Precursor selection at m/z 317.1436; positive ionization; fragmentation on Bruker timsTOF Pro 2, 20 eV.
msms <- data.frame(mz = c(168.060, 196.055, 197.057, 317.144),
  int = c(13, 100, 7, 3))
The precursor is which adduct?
[M+H]+
Formulas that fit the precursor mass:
C16H20N4OS (+1.7 ppm), C10H20ClF3N6 (-8.5 ppm), C9H25N4O4PS (+9.2 ppm); 43 CHNOPSFCl formulas within 10 ppm
Formula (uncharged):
C16H20N4OS
What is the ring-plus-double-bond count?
9
Which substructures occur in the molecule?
amide; thioether; benzene ring; pyrimidine
Elucidated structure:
Cc1cc(N)nc(SC(C)C(=O)NCCc2ccccc2)n1
